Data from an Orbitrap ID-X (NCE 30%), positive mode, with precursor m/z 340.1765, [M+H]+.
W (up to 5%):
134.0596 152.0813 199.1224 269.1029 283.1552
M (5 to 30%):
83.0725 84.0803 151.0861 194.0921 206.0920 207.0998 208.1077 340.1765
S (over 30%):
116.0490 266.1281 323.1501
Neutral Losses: H3N (ammonia) to 323.1501
Formula: C18H21N5O2
Class: Benzenoids > Benzene and substituted derivatives > Benzonitriles
Name: Alogliptin
Smiles: Cn1c(=O)cc(N2CCCC(N)C2)n(Cc2ccccc2C#N)c1=O
